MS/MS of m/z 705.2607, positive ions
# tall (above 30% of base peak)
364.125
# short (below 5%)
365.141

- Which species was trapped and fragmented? [2M+Na]+
- MolecularFormula: C16H18F3N3O2
- MS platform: Bruker timsTOF Pro 2
- Which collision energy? 60 eV
- Collision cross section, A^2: 252.5
